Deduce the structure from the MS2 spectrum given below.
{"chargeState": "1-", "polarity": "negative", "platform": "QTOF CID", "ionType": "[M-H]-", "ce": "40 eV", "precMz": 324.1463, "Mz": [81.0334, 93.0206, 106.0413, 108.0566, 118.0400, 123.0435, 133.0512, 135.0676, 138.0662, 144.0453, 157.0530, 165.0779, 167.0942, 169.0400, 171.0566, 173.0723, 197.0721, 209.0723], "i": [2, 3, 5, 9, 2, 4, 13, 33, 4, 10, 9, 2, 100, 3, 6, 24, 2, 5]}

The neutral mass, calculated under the [M-H]- assumption, is 324.1463 + 1.0073 = 325.1536 Da.
Elemental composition C17H19N5O2 (-0.9 ppm, RDBE 11), picked from 27 formulas within 10 ppm.
Which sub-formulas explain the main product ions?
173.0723 C10H9N2O-, loss of C7H9N3O
167.0942 C7H11N4O-, loss of C10H7NO
144.0453 C9H6NO-, loss of C8H12N4O
135.0676 C6H7N4-, loss of C11H11NO2
133.0512 C6H5N4-, loss of C11H13NO2
The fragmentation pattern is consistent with COC1CC(c2ncn[nH]2)N(Cc2cc3ccccc3[nH]c2=O)C1, formula C17H19N5O2.
